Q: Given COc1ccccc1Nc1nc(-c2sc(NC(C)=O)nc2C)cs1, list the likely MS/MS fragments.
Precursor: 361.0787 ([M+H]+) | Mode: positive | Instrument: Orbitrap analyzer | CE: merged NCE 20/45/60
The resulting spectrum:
**strong (above 30% of base peak)** 361.079 [C16H17N4O2S2+],319.068 [C14H15N4OS2+],262.023,171.005,138.025 [C6H6N2S+],112.022
**medium (5-30%)** 186.016,154.043
